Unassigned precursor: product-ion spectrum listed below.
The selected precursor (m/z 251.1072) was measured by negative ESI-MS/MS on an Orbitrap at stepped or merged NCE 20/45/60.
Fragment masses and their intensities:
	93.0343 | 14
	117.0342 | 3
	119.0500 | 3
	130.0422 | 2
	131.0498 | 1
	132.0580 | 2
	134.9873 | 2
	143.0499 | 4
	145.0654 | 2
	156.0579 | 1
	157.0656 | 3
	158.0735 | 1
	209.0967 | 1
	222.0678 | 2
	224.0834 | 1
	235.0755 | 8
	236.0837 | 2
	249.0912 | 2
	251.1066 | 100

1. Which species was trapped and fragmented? [M-H]-
2. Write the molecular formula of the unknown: C17H16O2
3. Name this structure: (-)-nyasol
4. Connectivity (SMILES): C=CC(C=Cc1ccc(O)cc1)c1ccc(O)cc1
5. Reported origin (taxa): Anemarrhena asphodeloides, Hypoxis angustifolia, Drimiopsis burkei, Asparagus cochinchinensis and others
